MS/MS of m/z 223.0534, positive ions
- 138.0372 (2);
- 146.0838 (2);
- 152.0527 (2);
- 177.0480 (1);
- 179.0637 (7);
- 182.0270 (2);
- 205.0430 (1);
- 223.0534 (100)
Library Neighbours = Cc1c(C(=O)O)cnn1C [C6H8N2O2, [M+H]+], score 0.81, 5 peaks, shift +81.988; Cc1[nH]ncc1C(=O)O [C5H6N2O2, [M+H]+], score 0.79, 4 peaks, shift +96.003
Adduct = [M+H]+
Candidate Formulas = C10H10N2O2S (-0.8 ppm), C8H12FO4P (+1.8 ppm), C8H4F2N6 (-1.9 ppm), C5H11ClN6S (+3.1 ppm), C18H6 (-3.7 ppm); 8 CHNOPSFCl formulas within 5 ppm
Formula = C10H10N2O2S
Groups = carboxylic acid; thiophene; pyrazole
Smiles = Cc1cc(C(=O)O)sc1-c1cnn(C)c1
Instrument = Orbitrap ID-X
Collision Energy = NCE 20%
